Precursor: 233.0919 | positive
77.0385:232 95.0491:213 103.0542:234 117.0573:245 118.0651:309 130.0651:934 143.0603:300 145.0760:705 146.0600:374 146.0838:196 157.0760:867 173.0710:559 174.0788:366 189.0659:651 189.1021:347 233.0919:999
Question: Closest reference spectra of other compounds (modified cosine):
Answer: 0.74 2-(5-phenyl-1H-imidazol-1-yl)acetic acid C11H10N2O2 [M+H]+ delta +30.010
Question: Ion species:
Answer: [M+H]+
Question: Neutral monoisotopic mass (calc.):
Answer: 232.0848
Question: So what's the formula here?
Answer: C12H12N2O3
Question: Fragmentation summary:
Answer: 189.0659 C10H9N2O2+, 157.0760 C10H9N2+, 145.0760 C9H9N2+
Question: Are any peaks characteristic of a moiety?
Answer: 77.0385 = phenyl
Question: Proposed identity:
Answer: 1-(2-methoxyphenyl)-5-methyl-1H-pyrazole-4-carboxylic acid
Question: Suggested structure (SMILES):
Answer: COc1ccccc1-n1ncc(C(=O)O)c1C
Question: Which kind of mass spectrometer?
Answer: Orbitrap ID-X, MSn scans merged into one pseudo-MS2
Question: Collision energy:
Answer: merged NCE 20/40/45/60
